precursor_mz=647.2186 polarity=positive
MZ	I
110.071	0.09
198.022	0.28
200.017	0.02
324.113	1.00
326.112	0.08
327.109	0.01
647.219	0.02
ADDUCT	[2M+H]+
FORMULA	C13H17N5O3S
FRAGMENTS	198.022 C8H8NO3S+; 110.071 C5H8N3+
SMILES	CCn1cnnc1CNC(=O)c1cccc(S(=O)(=O)NC)c1
NAME	N-[(4-ethyl-4H-1,2,4-triazol-3-yl)methyl]-3-(methylsulfamoyl)benzamide
INSTRUMENT	Bruker timsTOF Pro 2
COLLISION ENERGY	20/40/60 eV combined
CCS	229.8
